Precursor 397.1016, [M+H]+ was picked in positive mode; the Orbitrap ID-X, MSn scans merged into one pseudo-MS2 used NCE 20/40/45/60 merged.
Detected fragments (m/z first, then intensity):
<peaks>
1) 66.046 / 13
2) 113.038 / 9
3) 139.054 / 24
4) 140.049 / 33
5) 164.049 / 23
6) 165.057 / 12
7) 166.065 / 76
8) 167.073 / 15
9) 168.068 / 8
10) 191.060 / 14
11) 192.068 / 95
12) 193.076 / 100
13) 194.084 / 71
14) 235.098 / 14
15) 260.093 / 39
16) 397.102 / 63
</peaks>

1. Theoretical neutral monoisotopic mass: 396.0946
2. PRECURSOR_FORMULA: C19H12F3N6O+
3. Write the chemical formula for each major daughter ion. 193.076 C13H9N2+; 191.060 C13H7N2+
4. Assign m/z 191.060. C13H7N2+
5. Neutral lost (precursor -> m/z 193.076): C6H3F3N4O
6. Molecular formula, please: C19H11F3N6O
7. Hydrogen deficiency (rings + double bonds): 16
8. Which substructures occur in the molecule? benzene ring; pyrazole; pyrimidine; trifluoromethyl
9. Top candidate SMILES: c1c(C(F)(F)F)nc2ncnn2c1Oc1ccc(-n2ncc3ccccc32)cc1
